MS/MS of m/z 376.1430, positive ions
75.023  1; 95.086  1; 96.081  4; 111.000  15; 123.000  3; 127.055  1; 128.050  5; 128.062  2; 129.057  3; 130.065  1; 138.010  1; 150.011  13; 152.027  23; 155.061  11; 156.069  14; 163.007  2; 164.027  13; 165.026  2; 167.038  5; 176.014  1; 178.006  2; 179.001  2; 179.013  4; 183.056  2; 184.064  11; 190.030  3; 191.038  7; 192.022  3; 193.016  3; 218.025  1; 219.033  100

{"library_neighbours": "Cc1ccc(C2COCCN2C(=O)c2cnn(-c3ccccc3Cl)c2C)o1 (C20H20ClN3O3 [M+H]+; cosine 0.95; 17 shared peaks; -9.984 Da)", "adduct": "[M+H]+", "formula": "C19H22ClN3O3", "fragments": "219.033 C11H8ClN2O+, 156.069 C10H8N2+, 111.000 C6H4Cl+", "rdbe": "10", "groups": "carboxylic acid; amide; benzene ring; piperidine; pyrazole; aryl chloride", "smiles": "Cc1c(C(=O)N2CCCC(CCC(=O)O)C2)cnn1-c1cccc(Cl)c1", "instrument": "Bruker timsTOF Pro 2", "collision_energy": "60 eV", "ccs": "193.1"}
